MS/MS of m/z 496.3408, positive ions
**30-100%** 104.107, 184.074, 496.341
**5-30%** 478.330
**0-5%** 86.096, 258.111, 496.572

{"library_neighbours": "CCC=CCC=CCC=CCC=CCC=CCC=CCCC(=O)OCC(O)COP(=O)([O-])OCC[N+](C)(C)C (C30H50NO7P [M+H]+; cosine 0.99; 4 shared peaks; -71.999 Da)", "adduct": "[M]+", "formula": "C24H51NO7P+", "precursor_ion": "C24H51NO7P+", "smiles": "CCCCCCCCCCCCCCCC(=O)OCC(O)COP(=O)(O)OCC[N+](C)(C)C", "instrument": "Orbitrap ID-X", "collision_energy": "20% (normalized)"}
